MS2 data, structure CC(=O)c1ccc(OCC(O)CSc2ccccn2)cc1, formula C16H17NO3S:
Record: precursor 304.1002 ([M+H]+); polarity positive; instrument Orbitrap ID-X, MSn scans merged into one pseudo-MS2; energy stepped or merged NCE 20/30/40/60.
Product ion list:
strong (>30%): 168.0478 150.0371 304.1005 43.0179 286.0899 112.0214 96.0442 136.0214
medium (5-30%): 78.0337 124.0214 175.0755 51.0229
